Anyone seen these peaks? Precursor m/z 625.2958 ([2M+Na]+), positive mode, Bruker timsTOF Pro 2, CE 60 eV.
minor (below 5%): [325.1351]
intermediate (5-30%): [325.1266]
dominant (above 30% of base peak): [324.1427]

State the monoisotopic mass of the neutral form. 301.1539
Write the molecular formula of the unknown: C15H19N5O2
Structural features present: urea; pyridine; pyrazole
What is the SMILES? O=C(NCc1ccnc(-n2cccn2)c1)NCC1CCOC1
